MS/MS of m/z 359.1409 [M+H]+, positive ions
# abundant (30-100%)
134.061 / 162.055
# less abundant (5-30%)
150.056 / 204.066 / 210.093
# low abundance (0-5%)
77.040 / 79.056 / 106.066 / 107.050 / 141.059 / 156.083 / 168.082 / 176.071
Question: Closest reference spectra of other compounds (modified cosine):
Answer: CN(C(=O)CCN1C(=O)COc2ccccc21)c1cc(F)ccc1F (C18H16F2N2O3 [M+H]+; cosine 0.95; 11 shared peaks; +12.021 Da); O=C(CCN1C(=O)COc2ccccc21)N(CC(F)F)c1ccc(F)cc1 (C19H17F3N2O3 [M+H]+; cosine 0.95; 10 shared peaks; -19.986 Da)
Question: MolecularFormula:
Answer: C19H19FN2O4
Question: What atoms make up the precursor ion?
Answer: C19H20FN2O4+
Question: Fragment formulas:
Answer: 210.093 C11H13FNO2+; 162.055 C9H8NO2+
Question: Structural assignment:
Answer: COc1ccc(N(C)C(=O)CCN2C(=O)COc3ccccc32)cc1F
Question: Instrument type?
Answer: Bruker timsTOF Pro 2
Question: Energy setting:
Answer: 40 eV
Question: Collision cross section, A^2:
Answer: 184.3
